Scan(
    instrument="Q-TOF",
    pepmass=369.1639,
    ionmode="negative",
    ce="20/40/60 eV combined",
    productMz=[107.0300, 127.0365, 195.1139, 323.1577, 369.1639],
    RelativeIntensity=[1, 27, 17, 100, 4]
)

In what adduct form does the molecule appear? [M+HCOO]-
exact_mass_neutral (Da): 324.1649
Ion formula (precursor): C18H23F2N2O4-
Identify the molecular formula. C17H22F2N2O2
Rings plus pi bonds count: 7
Canonical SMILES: C1CC(NC(=O)Cc2ccc(F)c(F)c2)C(N2CCC(O)C2)C1
